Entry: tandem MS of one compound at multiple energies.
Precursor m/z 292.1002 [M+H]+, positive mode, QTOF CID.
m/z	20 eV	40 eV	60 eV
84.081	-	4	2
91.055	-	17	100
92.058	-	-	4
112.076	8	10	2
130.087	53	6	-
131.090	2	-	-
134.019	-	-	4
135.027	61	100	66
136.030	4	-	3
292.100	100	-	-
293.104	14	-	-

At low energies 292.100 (C15H18NO3S+) dominates the spectrum; 91.055 (C7H7+) does so at high energies.
Fragments	135.027 C8H7S+, 130.087 C6H12NO2+, 91.055 C7H7+
Formula	C15H17NO3S
Smiles	O=C(O)C1CCN(C(=O)C2CSc3ccccc32)CC1
